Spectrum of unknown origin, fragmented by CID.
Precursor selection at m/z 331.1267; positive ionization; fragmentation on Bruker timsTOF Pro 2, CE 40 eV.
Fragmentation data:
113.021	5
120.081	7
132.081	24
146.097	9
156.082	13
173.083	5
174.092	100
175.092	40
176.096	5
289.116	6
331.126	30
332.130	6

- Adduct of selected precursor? [M+H]+
- Formula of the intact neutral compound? C15H17F3N2O3
- Proposed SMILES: CC(NC(=O)COCC(F)(F)F)c1ccc2c(c1)CCC(=O)N2
- Which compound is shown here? N-[1-(2-oxo-1,2,3,4-tetrahydroquinolin-6-yl)ethyl]-2-(2,2,2-trifluoroethoxy)acetamide
